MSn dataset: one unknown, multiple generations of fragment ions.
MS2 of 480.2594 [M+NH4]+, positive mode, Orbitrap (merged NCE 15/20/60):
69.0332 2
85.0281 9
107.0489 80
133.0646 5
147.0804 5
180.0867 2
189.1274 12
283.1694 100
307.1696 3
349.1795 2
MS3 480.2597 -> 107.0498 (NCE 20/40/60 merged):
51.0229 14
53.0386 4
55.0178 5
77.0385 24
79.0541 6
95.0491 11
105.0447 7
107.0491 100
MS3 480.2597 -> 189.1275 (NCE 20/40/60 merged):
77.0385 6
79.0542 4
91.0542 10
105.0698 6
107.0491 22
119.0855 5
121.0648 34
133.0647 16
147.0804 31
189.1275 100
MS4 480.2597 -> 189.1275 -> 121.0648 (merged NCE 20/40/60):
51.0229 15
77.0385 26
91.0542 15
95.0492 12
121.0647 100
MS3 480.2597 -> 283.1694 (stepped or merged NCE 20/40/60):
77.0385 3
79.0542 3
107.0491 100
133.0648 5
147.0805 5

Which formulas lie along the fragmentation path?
C25H38NO8+ -(C18H31NO7)-> C7H7O+
C25H38NO8+ -(C12H21NO7)-> C13H17O+ -(C5H8)-> C8H9O+
C25H38NO8+ -(C6H15NO6)-> C19H23O2+
1. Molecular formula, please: C25H34O8
2. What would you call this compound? (2r,3r,4s,5s,6r)-2-[1,7-bis(4-hydroxyphenyl)heptan-3-yloxy]-6-(hydroxymethyl)oxane-3,4,5-triol
3. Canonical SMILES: OCC1OC(OC(CCCCc2ccc(O)cc2)CCc2ccc(O)cc2)C(O)C(O)C1O
4. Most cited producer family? Betulaceae
